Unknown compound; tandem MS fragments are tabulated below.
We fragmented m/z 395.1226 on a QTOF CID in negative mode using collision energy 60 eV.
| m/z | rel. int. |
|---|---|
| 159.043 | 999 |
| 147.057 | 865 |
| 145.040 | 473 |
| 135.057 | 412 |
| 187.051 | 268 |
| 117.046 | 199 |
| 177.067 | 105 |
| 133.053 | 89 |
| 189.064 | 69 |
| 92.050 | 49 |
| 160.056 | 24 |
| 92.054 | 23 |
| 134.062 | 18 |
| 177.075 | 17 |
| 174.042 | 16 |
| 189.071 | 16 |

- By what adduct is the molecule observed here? [M+HCOO]-
- What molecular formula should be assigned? C18H17F3N2O2
- Rings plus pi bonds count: 10
- Top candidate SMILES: CC(=O)Nc1cccc(C(=O)NCCc2ccc(C(F)(F)F)cc2)c1
- What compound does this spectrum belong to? 3-acetamido-N-{2-[4-(trifluoromethyl)phenyl]ethyl}benzamide
